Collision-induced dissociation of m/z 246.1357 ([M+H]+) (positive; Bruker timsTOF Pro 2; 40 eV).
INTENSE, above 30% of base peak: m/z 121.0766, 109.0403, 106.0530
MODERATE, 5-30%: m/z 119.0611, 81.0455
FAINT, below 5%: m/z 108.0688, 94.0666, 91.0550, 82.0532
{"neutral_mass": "245.1277", "formula": "C12H15N5O", "groups": "amide, pyrrolidine, imidazole, pyrazole", "smiles": "Cn1nccc1C(=O)N1CCCC1c1ncc[nH]1"}
